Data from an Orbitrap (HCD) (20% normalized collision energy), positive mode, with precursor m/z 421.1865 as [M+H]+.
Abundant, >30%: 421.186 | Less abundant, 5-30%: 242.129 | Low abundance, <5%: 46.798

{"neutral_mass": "420.1798", "formula": "C23H24N4O4", "smiles": "c1ccccc1-c1cn(CC(=O)Nc2ccc3c(c2)OCCO3)nc1N1CCOCC1"}
